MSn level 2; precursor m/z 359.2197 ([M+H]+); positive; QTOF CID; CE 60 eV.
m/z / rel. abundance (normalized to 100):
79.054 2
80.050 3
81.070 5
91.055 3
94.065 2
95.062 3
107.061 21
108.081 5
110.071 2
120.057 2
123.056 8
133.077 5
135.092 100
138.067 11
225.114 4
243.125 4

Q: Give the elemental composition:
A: C18H26N6O2
Q: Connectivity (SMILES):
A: Cn1cc(CN2CCC(O)C2)c(C(=O)NCc2[nH]nc3c2CCCC3)n1
